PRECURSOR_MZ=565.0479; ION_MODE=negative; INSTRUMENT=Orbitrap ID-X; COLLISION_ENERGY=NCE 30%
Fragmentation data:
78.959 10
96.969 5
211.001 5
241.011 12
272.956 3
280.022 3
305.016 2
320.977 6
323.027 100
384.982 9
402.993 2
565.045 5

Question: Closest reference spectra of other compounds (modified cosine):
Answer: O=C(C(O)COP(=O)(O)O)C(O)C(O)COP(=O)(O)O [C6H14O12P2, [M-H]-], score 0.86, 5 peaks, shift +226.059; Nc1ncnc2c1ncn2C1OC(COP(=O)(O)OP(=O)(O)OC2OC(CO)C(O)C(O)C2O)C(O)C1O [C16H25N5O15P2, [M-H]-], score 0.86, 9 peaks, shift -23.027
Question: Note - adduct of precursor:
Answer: [M-H]-
Question: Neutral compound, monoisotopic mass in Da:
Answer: 566.0550
Question: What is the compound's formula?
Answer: C15H24N2O17P2
Question: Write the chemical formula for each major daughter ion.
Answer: 211.001 C5H8O7P-; 96.969 H2O4P-; 78.959 O3P-
Question: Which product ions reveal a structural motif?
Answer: 96.969 = dihydrogen phosphate, 78.959 = metaphosphate
Question: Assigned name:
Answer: UDP-D-glucose
Question: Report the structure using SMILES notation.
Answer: O=c1ccn(C2OC(COP(=O)(O)OP(=O)(O)OC3OC(CO)C(O)C(O)C3O)C(O)C2O)c(=O)[nH]1
